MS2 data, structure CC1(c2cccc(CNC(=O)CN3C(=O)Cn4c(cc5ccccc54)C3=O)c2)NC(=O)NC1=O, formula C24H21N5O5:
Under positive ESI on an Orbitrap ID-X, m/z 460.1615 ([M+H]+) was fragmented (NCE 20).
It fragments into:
185.071:3[C11H9N2O+] 203.081:7[C11H11N2O2+] 213.066:14[C12H9N2O2+] 231.076:17[C12H11N2O3+] 241.061:100[C13H9N2O3+]
